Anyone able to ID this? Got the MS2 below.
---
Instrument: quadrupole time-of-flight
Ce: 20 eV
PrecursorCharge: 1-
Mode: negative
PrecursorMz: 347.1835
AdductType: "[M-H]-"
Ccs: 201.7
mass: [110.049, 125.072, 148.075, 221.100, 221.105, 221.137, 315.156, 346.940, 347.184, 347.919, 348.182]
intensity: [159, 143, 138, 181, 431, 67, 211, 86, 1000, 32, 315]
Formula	C16H24N6O3
Smiles	COC1CC(c2nc(C)n[nH]2)N(C(=O)COc2c(C)nn(C)c2C)C1
